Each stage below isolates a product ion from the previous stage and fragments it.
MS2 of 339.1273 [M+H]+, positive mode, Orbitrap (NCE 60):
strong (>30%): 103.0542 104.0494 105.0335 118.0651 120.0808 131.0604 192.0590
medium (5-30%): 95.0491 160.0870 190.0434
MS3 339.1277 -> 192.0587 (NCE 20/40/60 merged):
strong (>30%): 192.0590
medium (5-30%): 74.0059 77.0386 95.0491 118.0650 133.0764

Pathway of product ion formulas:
C18H19N4OS+ -(C9H9NO)-> C9H10N3S+
- Write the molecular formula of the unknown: C18H18N4OS
- Output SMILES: Cc1ccc(NC(=O)CSc2nnc(-c3ccccc3)n2C)cc1
